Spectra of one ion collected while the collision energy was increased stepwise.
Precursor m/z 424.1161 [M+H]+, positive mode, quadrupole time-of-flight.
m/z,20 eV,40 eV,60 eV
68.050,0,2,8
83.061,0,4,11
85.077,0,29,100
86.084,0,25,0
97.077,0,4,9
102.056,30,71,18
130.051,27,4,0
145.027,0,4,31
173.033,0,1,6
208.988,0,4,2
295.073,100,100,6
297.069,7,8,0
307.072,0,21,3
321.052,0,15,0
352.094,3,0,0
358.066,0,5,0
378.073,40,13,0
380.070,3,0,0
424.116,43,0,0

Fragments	378.073 C14H15F3N3O4S+; 321.052 C12H12F3N2O3S+; 307.072 C12H14F3N2O2S+; 130.051 C5H8NO3+; 102.056 C4H8NO2+; 86.084 C4H10N2+; 85.077 C4H9N2+; 83.061 C4H7N2+
Formula	C16H20F3N3O5S
Smiles	CCOC(=O)NCC(=O)N1CCN(S(=O)(=O)c2cccc(C(F)(F)F)c2)CC1
